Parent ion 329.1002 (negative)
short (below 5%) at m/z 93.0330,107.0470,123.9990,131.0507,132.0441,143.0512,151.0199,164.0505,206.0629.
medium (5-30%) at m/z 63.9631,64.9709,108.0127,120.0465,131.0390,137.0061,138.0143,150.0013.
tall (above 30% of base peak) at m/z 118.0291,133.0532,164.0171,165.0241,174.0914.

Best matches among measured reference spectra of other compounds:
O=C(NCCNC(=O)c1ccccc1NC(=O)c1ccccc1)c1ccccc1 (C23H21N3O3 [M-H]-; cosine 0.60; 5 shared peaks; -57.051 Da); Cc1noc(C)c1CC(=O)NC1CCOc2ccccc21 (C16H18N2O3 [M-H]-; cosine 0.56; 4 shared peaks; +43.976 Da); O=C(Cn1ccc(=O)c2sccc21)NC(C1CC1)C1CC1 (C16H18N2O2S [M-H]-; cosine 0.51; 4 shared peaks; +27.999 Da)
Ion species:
[M-H]-
Molecular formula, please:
C14H22N2O3S2
What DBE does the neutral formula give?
5
Annotated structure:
CCNS(=O)(=O)C1CCN(Cc2ccc(S(C)=O)cc2)C1
What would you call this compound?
N-ethyl-1-[(4-methanesulfinylphenyl)methyl]pyrrolidine-3-sulfonamide
Instrument:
Bruker timsTOF Pro 2
Which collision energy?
60 eV
Collision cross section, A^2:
182.2
